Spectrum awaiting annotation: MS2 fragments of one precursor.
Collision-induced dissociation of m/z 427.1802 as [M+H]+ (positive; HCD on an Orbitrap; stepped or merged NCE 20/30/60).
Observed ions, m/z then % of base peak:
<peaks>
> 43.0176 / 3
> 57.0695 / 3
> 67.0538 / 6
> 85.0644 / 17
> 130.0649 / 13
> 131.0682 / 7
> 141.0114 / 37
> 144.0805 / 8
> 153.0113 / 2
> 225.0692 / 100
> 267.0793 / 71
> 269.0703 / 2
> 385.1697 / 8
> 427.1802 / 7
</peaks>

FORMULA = C22H26N4O3S
CLASS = Organoheterocyclic compounds > Indoles and derivatives > Indoles
SMILES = CC(=O)N(CC1CCCO1)c1nc(C)c(C(=O)NCCc2c[nH]c3ccccc23)s1
